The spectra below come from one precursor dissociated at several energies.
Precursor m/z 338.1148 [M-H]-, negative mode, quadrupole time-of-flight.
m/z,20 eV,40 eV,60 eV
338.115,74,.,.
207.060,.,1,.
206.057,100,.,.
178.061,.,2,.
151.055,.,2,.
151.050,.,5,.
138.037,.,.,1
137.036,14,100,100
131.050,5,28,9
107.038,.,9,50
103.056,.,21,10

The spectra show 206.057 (C9H8N3O3-) as the strongest signal at low energy, with 137.036 (C6H5N2O2-) taking its place at high energy.
1. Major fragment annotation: 206.057 C9H8N3O3-; 137.036 C6H5N2O2-; 131.050 C9H7O-; 107.038 C6H5NO-; 103.056 C8H7-
2. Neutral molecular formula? C18H17N3O4
3. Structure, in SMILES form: c1cc([N+](=O)[O-])ccc1NCCNC(=O)c1oc2ccccc2c1C
4. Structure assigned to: 3-methyl-N-{2-[(4-nitrophenyl)amino]ethyl}-1-benzofuran-2-carboxamide
